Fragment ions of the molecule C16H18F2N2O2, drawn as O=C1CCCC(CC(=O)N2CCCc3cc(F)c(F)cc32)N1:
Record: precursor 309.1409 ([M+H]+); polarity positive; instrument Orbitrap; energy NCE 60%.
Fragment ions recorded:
**dominant [above 30% of base peak]** 55.0176 98.0596
**intermediate [5-30%]** 55.0539 70.0648 142.0459
**minor [below 5%]** 170.0772
